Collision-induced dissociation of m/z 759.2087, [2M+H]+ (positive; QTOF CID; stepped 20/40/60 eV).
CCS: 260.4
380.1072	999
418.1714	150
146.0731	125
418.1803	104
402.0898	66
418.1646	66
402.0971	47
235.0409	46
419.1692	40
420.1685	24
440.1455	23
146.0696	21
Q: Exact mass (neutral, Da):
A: 379.0991
Q: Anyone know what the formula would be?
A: C20H17N3O3S
Q: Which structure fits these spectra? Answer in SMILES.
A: CCc1cc2c(CSc3nncn3-c3ccccc3)cc(=O)oc2cc1O
